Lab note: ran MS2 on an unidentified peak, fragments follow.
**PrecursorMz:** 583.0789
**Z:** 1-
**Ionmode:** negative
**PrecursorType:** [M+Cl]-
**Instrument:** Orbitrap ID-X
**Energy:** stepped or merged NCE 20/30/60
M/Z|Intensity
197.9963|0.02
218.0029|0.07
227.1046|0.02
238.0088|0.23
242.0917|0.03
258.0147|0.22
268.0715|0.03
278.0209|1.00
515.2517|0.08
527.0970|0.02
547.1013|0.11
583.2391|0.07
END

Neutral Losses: ClH (hydrogen chloride) to 547.1013
Formula: C23H16F8N4O3
Groups: amide, urea, benzene ring, pyridine, trifluoromethyl, aryl fluoride
Name: APS6-45
Smiles: CNC(=O)c1cc(Oc2ccc(NC(=O)Nc3cc(C(F)(C(F)(F)F)C(F)(F)F)ccc3F)cc2)ccn1
